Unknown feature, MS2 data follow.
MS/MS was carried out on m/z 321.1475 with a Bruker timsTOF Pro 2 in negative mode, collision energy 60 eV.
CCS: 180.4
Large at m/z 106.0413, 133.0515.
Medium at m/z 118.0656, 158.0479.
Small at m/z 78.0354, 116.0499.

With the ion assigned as [M-H]-, the free molecule has mass 321.1475 + 1.0073 = 322.1548.
Accurate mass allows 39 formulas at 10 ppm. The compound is C17H18N6O (+1.8 ppm, 12 rings plus double bonds).
MS2 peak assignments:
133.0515 C6H5N4-, loss of C11H12N2O
118.0656 C8H8N-, loss of C9H9N5O
116.0499 C8H6N-, loss of C9H11N5O
106.0413 C5H4N3-, loss of C12H13N3O
Compound: 6-methyl-2-({[(2R,3S)-1-methyl-5-oxo-2-(pyridin-4-yl)pyrrolidin-3-yl]methyl}amino)pyrimidine-4-carbonitrile. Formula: C17H18N6O. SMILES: c1cc(C2C(CNc3nc(C)cc(C#N)n3)CC(=O)N2C)ccn1.
